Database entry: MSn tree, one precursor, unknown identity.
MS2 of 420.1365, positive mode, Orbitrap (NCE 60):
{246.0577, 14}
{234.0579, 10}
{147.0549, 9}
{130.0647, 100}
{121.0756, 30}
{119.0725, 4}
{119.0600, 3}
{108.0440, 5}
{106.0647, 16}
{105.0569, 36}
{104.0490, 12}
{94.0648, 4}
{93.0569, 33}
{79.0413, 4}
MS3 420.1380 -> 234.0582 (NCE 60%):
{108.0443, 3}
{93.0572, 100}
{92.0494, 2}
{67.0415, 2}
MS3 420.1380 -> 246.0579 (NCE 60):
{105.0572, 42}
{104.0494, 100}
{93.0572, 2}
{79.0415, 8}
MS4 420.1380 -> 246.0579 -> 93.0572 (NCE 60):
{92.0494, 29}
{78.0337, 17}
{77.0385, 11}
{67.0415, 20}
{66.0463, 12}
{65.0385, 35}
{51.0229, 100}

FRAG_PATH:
C23H22N3O3S+ -(C11H10N2O)-> C12H12NO2S+
C23H22N3O3S+ -(C10H10N2O)-> C13H12NO2S+ -(C7H5O2S)-> C6H7N+
{"adduct": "[M+H]+", "formula": "C23H21N3O3S", "smiles": "O=C(Cc1c[nH]c2ccccc12)NCC(c1cccnc1)S(=O)(=O)c1ccccc1"}
